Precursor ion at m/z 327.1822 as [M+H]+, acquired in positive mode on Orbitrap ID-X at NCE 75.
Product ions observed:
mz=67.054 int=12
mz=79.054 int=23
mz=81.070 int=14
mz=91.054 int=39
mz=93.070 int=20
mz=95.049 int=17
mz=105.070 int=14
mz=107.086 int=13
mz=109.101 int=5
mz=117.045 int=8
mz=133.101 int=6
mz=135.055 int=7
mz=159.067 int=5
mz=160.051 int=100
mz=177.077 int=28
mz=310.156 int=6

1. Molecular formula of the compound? C18H22N4O2
2. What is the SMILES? NC(=O)c1cnc2[nH]ccc2c1NC1C2CC3CC1CC(O)(C3)C2
3. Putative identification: Peficitinib
